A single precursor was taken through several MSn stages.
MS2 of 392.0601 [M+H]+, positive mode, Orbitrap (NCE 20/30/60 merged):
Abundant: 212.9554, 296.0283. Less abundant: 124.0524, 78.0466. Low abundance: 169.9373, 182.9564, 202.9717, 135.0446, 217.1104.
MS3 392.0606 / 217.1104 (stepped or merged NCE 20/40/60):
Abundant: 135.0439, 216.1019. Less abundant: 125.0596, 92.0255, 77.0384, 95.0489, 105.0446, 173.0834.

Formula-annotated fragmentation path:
C17H19BrN3O3+, minus C4H4BrN2O gives C13H15NO2+
FORMULA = C17H18BrN3O3
SMILES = COc1ccc(Br)c(C(=O)N2CCCC(Oc3ccncn3)C2)c1
